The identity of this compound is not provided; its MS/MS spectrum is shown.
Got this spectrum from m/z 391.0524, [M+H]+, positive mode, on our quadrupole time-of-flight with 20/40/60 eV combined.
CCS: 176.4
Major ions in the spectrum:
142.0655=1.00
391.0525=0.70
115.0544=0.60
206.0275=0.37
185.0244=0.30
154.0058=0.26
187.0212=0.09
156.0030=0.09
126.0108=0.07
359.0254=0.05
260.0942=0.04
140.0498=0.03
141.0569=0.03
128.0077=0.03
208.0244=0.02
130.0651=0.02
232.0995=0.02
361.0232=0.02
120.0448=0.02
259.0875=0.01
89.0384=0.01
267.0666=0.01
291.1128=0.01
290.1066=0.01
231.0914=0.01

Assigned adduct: [M+H]+. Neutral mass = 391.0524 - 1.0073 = 390.0451 Da.
formula_candidates=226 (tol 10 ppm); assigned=C18H15ClN2O4S; error=+2.6 ppm; rdbe=12
Assign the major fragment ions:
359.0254 C17H12ClN2O3S+, loss of methanol (CH4O)
206.0275 C10H8NO2S+, loss of C8H8ClNO2
154.0058 C7H5ClNO+, loss of C11H11NO3S
142.0655 C10H8N+, loss of C8H8ClNO4S
140.0498 C10H6N+, loss of C8H10ClNO4S
126.0108 C6H5ClN+, loss of C12H11NO4S
Possible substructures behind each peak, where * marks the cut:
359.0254 *C(=O)c1cc(NS(=O)(=O)c2cccc3cc(C)cnc23)ccc1Cl
206.0275 *S(=O)(=O)c1cccc2cc(C)cnc12
154.0058 *Nc1ccc(Cl)c(C(*)=O)c1
142.0655 *c1cccc2cc(C)cnc12
What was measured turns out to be COC(=O)c1cc(NS(=O)(=O)c2cccc3cc(C)cnc23)ccc1Cl, i.e. C18H15ClN2O4S.
